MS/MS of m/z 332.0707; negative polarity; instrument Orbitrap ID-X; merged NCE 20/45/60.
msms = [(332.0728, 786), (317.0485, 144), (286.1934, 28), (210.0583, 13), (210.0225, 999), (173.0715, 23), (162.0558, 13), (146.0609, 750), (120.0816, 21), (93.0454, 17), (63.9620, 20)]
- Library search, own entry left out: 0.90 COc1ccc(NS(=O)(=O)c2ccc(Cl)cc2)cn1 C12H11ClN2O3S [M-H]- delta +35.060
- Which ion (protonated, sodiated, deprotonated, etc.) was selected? [M-H]-
- Exact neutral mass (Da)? 333.0783
- What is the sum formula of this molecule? C15H15N3O4S
- Propose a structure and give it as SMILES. COc1ccc(NS(=O)(=O)c2ccc3c(c2)CC(=O)N3C)cn1
